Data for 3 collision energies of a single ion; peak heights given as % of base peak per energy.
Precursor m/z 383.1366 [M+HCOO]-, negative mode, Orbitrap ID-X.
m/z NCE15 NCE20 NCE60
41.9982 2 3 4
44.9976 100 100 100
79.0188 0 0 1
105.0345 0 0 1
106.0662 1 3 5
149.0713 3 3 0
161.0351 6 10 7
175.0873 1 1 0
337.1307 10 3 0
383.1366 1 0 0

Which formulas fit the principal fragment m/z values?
337.1307 C18H17N4O3-
What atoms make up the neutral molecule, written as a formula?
C18H18N4O3
Best-matching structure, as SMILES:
Cc1cccc(NC(=O)NCCn2nc(-c3ccco3)ccc2=O)c1
